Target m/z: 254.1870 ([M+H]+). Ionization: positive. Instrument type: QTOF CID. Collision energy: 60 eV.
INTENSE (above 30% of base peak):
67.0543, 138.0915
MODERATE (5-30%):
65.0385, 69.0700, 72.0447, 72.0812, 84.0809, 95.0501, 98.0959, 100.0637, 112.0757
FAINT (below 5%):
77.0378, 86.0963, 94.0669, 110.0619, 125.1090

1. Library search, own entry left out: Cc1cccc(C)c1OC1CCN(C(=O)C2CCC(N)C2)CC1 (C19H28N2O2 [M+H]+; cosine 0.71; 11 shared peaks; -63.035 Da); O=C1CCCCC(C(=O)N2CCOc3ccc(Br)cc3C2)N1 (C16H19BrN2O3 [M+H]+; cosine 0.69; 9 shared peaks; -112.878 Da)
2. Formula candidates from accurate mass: C10H24FN3O3 (-1.8 ppm), C13H23N3O2 (+2.8 ppm), C8H24ClN7 (+6.1 ppm)
3. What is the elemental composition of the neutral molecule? C13H23N3O2
4. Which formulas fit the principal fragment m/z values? 138.0915 C8H12NO+, 112.0757 C6H10NO+, 95.0501 C6H7O+, 84.0809 C5H10N+, 72.0812 C4H10N+, 72.0447 C3H6NO+, 67.0543 C5H7+, 65.0385 C5H5+
5. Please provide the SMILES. CC(C)C1C(=O)NCCN1C(=O)C1CCC(N)C1
